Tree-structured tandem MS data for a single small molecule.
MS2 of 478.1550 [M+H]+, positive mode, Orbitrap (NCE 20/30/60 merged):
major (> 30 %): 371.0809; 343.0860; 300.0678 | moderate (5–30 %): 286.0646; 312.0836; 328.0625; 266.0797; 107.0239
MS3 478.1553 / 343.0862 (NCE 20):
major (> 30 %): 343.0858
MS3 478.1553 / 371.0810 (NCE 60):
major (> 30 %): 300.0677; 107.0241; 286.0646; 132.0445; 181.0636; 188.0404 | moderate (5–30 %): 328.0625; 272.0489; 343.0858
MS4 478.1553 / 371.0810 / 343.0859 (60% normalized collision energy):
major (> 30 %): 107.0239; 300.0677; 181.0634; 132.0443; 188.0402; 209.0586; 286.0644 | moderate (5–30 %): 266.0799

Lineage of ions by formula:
C24H24N5O4S+, minus C8H9NO gives C16H15N4O3S+
C24H24N5O4S+, minus C7H9N gives C17H15N4O4S+, minus CO gives C16H15N4O3S+
Elemental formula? C24H23N5O4S. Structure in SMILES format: COc1ccccc1-c1nc(SCC(=O)Nc2ccccc2C)c2c(=O)n(C)c(=O)n(C)c2n1.
